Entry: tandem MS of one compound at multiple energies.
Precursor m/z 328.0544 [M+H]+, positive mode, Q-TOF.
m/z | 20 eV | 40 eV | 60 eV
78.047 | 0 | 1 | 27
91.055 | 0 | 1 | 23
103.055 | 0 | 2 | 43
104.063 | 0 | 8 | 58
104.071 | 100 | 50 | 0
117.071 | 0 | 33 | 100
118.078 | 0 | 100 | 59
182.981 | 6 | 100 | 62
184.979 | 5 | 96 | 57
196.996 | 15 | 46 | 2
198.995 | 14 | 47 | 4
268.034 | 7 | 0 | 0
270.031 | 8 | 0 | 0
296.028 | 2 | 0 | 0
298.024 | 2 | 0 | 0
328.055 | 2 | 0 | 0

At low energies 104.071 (C4H10NO2+) dominates the spectrum; 117.071 (C9H9+) does so at high energies.
Formula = C14H18BrNO3
Smiles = COC(=O)C(C)NC(=O)CCc1ccc(Br)c(C)c1
